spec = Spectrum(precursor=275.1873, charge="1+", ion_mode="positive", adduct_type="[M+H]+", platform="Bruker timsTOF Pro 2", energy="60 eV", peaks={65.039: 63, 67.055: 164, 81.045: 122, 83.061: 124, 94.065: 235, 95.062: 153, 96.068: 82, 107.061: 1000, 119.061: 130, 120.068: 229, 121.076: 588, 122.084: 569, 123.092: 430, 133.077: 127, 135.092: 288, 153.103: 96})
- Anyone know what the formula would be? C15H22N4O
- Parent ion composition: C15H23N4O+
- Write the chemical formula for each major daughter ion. 135.092 C8H11N2+, 123.092 C7H11N2+, 122.084 C7H10N2+, 121.076 C7H9N2+, 107.061 C6H7N2+
- What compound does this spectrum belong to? 1-[({[(2R,3S)-2-(1-methyl-1H-imidazol-2-yl)oxolan-3-yl]methyl}amino)methyl]cyclobutane-1-carbonitrile
- Any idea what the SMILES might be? Cn1ccnc1C1OCCC1CNCC1(C#N)CCC1
